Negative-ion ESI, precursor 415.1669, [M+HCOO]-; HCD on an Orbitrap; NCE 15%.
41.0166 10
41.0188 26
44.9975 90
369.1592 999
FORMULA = C24H22N2O2
FRAGMENTS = 369.1592 C24H21N2O2-
SMILES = c12ccccc1c(C(CNC(=O)c1ccc(OC)cc1)c1ccccc1)c[nH]2
